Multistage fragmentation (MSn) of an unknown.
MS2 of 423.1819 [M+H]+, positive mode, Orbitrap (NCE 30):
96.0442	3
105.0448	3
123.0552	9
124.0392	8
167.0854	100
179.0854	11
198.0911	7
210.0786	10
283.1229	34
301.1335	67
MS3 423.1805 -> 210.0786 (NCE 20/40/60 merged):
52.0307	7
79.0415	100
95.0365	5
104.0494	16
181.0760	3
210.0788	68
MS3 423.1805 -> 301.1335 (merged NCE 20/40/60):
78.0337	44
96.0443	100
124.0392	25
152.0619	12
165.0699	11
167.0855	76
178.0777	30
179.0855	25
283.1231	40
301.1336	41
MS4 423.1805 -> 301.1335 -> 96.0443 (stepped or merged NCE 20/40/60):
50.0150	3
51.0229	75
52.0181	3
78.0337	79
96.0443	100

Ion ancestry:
C26H23N4O2+ -(C13H13N2O)-> C13H10N2O+
C26H23N4O2+ -(C6H6N2O)-> C20H17N2O+
formula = C26H22N4O2
smiles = O=C(NC(c1ccccc1)C(NC(=O)c1ccccn1)c1ccccc1)c1ccccn1
name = N,N'-((1S,2S)-1,2-Diphenylethane-1,2-diyl)dipicolinamide
